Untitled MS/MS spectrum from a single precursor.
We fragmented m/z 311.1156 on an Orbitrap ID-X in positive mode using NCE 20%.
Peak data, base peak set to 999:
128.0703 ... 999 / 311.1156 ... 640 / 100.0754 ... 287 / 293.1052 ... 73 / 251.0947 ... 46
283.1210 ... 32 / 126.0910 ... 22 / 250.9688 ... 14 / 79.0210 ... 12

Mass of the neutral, [M+H]+ basis: 311.1156 - 1.0073 = 310.1083 Da
Against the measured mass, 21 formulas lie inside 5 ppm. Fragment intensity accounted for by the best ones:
C14H19N2O4P +0.3 ppm, 98%
C15H19ClN2O3 -0.3 ppm, 98%
C10H16F2N4O5 -1.8 ppm, 98%
C13H15FN4O4 +1.9 ppm, 98%
C9H20ClN6O2P +3.0 ppm, 98%
Both C15H19ClN2O3 and C14H19N2O4P annotate the same product ions, yet the formula is C15H19ClN2O3 (-0.3 ppm, RDBE 7).
Working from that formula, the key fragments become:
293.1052 C15H18ClN2O2+, loss of water (H2O)
283.1210 C14H20ClN2O2+, loss of carbon monoxide (CO)
251.0947 C13H16ClN2O+, loss of C2H4O2
128.0703 C6H10NO2+, loss of C9H10ClNO
100.0754 C5H10NO+, loss of C10H10ClNO2; methylene-morpholinium
Fragment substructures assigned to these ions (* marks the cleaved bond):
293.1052 *CCN(CC)C(=O)C(*)CC(=O)Nc1ccc(C)c(Cl)c1
283.1210 *C(CC(=O)Nc1ccc(C)c(Cl)c1)OCCN(*)CC
128.0703 *C1OCCN(CC)C1=O
100.0754 *CCN(CC)C(*)=O
Conclusion: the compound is CCN1CCOC(CC(=O)Nc2ccc(C)c(Cl)c2)C1=O, formula C15H19ClN2O3.
